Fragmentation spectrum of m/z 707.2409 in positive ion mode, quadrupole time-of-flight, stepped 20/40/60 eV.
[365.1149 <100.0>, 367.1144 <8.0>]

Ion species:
[2M+Na]+
Neutral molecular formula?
C15H22N2O5S
Which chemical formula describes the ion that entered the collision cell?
C30H44N4NaO10S2+
